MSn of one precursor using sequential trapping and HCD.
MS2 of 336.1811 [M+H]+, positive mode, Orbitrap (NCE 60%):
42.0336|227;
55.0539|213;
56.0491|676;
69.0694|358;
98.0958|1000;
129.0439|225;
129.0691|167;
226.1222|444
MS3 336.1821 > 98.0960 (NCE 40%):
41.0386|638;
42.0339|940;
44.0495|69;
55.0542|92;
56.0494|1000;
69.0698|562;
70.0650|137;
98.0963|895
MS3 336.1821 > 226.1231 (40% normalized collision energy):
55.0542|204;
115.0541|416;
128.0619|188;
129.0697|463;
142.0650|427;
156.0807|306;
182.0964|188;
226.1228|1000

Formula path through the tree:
C19H22N5O+ -(C13H10N4O)-> C6H12N+
Q: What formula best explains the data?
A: C19H21N5O
Q: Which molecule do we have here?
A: 1-(3-CYCLOPROPYL-1,2,4-OXADIAZOL-5-YL)-4-(4-METHYLPIPERIDIN-1-YL)PHTHALAZINE
Q: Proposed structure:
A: CC1CCN(c2nnc(-c3nc(C4CC4)no3)c3ccccc23)CC1
